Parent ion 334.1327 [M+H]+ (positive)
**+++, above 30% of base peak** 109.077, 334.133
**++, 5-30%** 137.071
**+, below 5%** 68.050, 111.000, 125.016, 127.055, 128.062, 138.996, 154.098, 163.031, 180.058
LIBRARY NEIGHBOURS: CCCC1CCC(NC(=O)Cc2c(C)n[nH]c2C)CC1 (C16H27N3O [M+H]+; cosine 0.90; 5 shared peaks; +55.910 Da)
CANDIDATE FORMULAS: C15H19N5O2S (-1.6 ppm), C9H22Cl2FN7O (+2.2 ppm), C17H20ClN3O2 (+3.1 ppm), C22H20ClN (-9.0 ppm); 57 CHNOPSFCl formulas within 10 ppm
FORMULA: C17H20ClN3O2
FRAGMENTS: 137.071 C7H9N2O+; 125.016 C7H6Cl+; 109.077 C6H9N2+
SMILES: Cc1n[nH]c(C)c1CC(=O)N1CCC(O)C1c1ccc(Cl)cc1
INSTRUMENT: Bruker timsTOF Pro 2
COLLISION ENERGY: stepped 20/40/60 eV
CCS: 183.8
